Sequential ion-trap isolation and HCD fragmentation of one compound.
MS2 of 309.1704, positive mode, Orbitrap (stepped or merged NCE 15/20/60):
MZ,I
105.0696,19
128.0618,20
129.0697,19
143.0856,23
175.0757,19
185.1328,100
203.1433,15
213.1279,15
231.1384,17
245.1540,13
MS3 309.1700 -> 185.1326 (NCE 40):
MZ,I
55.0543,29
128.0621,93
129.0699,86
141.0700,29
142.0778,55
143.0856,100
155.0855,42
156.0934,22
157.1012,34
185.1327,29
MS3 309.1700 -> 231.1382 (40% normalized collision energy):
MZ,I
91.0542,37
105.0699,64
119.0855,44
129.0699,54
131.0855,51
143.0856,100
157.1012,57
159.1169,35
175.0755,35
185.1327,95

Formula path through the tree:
C17H25O5+ -(C3H8O5)-> C14H17+
C17H25O5+ -(C2H6O3)-> C15H19O2+
Adduct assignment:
[M+H]+
Best-fit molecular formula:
C17H24O5
Which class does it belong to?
Terpene lactones
What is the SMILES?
C=C1C(=O)OC2CC(C)=C(C(C)CCCOC(C)=O)C(O)C12
Assigned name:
Inulicin
